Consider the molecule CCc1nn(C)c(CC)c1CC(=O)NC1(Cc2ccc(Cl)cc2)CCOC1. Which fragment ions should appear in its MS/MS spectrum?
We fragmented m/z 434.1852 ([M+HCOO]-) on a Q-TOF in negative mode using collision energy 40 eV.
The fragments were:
productMz=125.016, y=100, label=C7H6Cl-
productMz=262.157, y=17, label=C14H20N3O2-
productMz=388.181, y=16, label=C21H27ClN3O2-
productMz=177.103, y=10, label=C10H13N2O-
productMz=303.128, y=2
